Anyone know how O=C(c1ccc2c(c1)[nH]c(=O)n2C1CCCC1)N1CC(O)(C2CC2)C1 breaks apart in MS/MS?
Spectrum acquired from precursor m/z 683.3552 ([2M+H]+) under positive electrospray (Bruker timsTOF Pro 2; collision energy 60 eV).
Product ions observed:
strong (>30%): 229.0980 [C13H13N2O2+] 342.1807 [C19H24N3O3+]
medium (5-30%): 109.0645 [C7H9O+] 161.0357 [C8H5N2O2+] 161.0395
weak (<5%): 131.0598 [C8H7N2+] 148.1134 220.1329
